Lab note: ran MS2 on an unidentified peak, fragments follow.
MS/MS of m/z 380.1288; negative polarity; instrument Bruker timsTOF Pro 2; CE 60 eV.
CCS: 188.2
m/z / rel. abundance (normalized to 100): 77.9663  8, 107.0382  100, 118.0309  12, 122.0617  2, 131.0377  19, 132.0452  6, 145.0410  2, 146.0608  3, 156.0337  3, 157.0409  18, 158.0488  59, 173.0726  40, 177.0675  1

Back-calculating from [M-H]-, 380.1288 + 1.0073 yields a neutral mass of 381.1361 Da.
The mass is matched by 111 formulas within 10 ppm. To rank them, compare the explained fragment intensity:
C12H22Cl2FN9 +0.4 ppm, 100%
C17H23N3O5S +0.6 ppm, 100%
C16H21FN5O3P -1.4 ppm, 100%
Fragment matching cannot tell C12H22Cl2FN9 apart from C17H23N3O5S; the correct formula is C17H23N3O5S (+0.6 ppm, RDBE 8).
Peak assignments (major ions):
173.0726 C10H9N2O-, loss of C7H13NO4S
157.0409 C9H5N2O-, loss of C8H17NO4S
77.9663 NO2S-, loss of C17H22N2O3
Product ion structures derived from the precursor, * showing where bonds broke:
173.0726 *c1cnn(-c2ccccc2OC)c1
157.0409 *Oc1ccccc1-n1cc(*)cn1
77.9663 *NS(*)(=O)=O
Our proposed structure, CCC(C)CC(NS(=O)(=O)c1cnn(-c2ccccc2OC)c1)C(=O)O, matches the formula C17H23N3O5S.
